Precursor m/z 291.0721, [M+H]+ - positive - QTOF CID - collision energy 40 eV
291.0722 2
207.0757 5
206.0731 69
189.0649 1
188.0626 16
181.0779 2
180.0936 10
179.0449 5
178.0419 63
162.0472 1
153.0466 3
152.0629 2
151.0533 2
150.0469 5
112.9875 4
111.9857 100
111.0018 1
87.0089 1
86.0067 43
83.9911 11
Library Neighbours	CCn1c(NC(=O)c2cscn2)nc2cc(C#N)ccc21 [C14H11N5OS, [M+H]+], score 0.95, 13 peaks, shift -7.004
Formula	C13H11FN4OS
Smiles	CCn1c(NC(=O)c2cscn2)nc2cc(F)ccc21
